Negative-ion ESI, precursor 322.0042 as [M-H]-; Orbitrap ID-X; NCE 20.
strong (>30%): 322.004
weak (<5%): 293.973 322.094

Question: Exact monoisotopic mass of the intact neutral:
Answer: 323.0116
Question: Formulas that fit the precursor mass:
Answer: C15H11Cl2NO3 (-0.4 ppm), C8H10ClF4N3O2S (-1.1 ppm), C7H15Cl2N3O5S (+1.6 ppm); 39 CHNOPSFCl formulas within 5 ppm
Question: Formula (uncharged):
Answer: C15H11Cl2NO3
Question: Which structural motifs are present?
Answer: amide; benzene ring; aryl chloride
Question: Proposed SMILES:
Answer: N(C(=O)c1ccc2c(c1)OCCO2)c1cc(Cl)cc(Cl)c1
